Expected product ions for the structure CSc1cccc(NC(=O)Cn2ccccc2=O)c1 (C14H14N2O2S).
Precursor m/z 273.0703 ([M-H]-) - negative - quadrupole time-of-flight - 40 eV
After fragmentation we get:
81.0337:17 94.0298:100 108.0456:59 123.0144:28 138.0384:11 150.0019:49 150.0091:6
Collision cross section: 167.1
